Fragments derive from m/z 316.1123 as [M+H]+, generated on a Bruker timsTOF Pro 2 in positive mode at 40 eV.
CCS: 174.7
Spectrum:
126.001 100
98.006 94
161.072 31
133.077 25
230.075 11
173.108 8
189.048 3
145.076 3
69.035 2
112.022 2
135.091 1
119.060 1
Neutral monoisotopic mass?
315.1041
Elemental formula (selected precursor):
C16H18N3O2S+
MS2 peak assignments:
161.072 C9H9N2O+; 126.001 C5H4NOS+; 98.006 C4H4NS+
Write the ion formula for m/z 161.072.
C9H9N2O+
Which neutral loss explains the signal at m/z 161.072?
C7H9NOS
What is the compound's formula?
C16H17N3O2S
What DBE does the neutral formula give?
10
Detected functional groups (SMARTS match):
amide, lactam, benzene ring, thiazole
Name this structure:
1,3-dimethyl-5-(2-methyl-1,3-thiazole-5-carbonyl)-2,3,4,5-tetrahydro-1H-1,5-benzodiazepin-2-one
Suggested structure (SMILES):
Cc1ncc(C(=O)N2CC(C)C(=O)N(C)c3ccccc32)s1
